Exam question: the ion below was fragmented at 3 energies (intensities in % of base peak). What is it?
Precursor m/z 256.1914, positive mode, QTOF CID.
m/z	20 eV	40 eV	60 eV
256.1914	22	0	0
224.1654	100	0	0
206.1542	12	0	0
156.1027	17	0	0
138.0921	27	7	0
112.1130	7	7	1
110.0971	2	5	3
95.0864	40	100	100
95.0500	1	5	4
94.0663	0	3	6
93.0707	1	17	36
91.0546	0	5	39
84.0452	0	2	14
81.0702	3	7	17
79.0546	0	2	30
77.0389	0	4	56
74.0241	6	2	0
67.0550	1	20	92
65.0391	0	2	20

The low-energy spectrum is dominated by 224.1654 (C13H22NO2+), the high-energy spectrum by 95.0864 (C7H11+).
ADDUCT	[M+H]+
FRAGMENTS	224.1654 C13H22NO2+; 206.1542 C13H20NO+; 156.1027 C8H14NO2+; 138.0921 C8H12NO+; 95.0864 C7H11+; 93.0707 C7H9+; 91.0546 C7H7+; 84.0452 C4H6NO+
FORMULA	C14H25NO3
SMILES	COC1(CC(=O)NCC2(CO)CCCC2)CCC1
